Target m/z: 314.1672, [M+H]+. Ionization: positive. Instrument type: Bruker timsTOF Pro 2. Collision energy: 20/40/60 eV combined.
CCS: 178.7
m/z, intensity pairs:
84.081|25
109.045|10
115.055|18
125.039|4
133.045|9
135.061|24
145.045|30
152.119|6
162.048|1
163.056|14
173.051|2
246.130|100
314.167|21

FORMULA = C18H20FN3O
SMILES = n1(CC2CCCN2C(=O)C2CC2c2cccc(F)c2)cccn1
